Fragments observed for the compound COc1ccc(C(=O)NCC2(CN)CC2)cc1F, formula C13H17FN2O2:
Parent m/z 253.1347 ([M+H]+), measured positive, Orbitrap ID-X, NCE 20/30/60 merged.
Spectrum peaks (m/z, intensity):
#M/Z;RelativeIntensity
77.0382;0.03
84.0807;0.12
95.0487;0.09
97.0444;0.04
110.0159;0.04
113.0393;0.06
123.0349;0.05
143.0499;0.09
153.0344;1.00
170.0612;0.03
236.1082;0.31
253.1347;0.07
